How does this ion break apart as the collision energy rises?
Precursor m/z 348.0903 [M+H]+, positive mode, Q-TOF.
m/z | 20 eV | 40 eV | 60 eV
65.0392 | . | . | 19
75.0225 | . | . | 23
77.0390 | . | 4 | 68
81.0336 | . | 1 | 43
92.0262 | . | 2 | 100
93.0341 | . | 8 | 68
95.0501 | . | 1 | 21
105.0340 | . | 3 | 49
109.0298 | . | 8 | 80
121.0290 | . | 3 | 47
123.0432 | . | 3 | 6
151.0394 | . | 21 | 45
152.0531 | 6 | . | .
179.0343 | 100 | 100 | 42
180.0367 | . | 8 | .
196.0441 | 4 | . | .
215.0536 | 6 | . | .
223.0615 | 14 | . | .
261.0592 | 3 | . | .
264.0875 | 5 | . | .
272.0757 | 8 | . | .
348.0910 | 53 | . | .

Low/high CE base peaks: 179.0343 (C9H7O4+) / 92.0262 (C6H4O+).
FRAGMENTS: 223.0615 C11H11O5+; 179.0343 C9H7O4+; 151.0394 C8H7O3+; 121.0290 C7H5O2+; 105.0340 C7H5O+; 95.0501 C6H7O+; 93.0341 C6H5O+; 92.0262 C6H4O+
FORMULA: C17H17NO5S
NAME: 2-{3-[2-(thiophen-3-yl)morpholine-4-carbonyl]phenoxy}acetic acid
SMILES: O=C(O)COc1cccc(C(=O)N2CCOC(c3ccsc3)C2)c1
